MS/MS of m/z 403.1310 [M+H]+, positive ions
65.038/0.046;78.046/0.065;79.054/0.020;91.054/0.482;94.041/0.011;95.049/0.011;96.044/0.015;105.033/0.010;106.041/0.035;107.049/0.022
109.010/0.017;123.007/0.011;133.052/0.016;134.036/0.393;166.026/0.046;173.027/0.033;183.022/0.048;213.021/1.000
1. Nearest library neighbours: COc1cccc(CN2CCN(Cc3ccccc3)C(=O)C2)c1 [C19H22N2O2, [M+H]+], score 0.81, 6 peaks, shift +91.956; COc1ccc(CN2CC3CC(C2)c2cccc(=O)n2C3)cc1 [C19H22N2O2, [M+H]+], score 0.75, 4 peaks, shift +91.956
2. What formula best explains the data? C20H22N2O5S
3. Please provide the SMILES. COc1ccc(S(C)(=O)=O)cc1C(=O)NC1CCN(Cc2ccccc2)C1=O
4. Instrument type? Orbitrap ID-X
5. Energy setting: NCE 60%
